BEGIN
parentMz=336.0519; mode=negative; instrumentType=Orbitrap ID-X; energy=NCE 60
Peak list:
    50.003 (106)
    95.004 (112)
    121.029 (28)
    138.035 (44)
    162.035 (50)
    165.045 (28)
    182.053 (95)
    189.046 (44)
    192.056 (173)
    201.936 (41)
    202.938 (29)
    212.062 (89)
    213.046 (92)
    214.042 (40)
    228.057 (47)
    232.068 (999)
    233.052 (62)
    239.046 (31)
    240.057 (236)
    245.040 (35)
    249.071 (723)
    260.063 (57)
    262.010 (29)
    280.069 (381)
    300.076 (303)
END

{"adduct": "[M+Cl]-", "candidate_formulas": "C8H14F3N5O2S (+1.6 ppm), C13H11F4N3O (-4.4 ppm), C13H11N5O4 (+4.6 ppm), C11H19ClF2NO2P (+5.0 ppm); 20 CHNOPSFCl formulas within 5 ppm", "formula": "C13H11F4N3O", "precursor_ion": "C13H11ClF4N3O-", "groups": "aniline nitrogen; benzene ring; pyrimidine", "smiles": "C(F)(F)c1cc(Nc2ccc(OC(F)F)cc2)nc(C)n1"}
